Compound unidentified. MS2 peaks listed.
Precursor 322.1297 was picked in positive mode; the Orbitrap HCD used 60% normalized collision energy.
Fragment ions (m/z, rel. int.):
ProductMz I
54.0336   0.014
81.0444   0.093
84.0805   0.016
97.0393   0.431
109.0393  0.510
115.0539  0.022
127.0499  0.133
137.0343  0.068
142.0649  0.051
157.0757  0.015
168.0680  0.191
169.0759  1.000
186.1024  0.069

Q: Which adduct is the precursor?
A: [M+H]+
Q: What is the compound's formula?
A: C17H15N5O2
Q: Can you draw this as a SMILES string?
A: O=C(Cn1ncccc1=O)NCc1cccnc1-c1cccnc1
